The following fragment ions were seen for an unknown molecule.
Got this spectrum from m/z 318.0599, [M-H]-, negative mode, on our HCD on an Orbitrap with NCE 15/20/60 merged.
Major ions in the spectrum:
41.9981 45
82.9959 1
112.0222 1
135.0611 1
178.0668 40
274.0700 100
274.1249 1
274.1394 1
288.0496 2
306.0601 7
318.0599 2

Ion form [M-H]-; neutral M computed as 318.0599 + 1.0073 = 319.0672.
Got 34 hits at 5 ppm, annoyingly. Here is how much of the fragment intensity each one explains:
C8H18FN3O5S2 0.0 ppm, 99%
C10H15FN5O2PS +1.1 ppm, 99%
C9H22NO5PS2 -1.6 ppm, 99%
C16H14FNO3S -2.1 ppm, 99%
NOTE: C16H14FNO3S and C8H18FN3O5S2 tie on coverage -> reporting C16H14FNO3S (-2.1 ppm, RDBE 10)
Working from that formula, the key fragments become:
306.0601 C15H13FNO3S-, loss of C
274.0700 C15H13FNOS-, loss of carbon dioxide (CO2)
41.9981 CNO-, loss of C15H13FO2S; cyanate
Hence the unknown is O=C(O)c1ccc(CNC(=O)C2CC2c2ccc(F)cc2)s1, corresponding to C16H14FNO3S.
